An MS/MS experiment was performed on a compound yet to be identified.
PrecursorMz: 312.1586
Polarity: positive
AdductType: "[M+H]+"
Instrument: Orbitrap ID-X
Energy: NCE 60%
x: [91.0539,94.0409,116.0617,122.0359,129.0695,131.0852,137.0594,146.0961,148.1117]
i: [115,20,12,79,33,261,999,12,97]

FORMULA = C19H21NO3
SMILES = c1ccccc1C1CCN(C(=O)Cc2ccc(O)c(OC)c2)C1
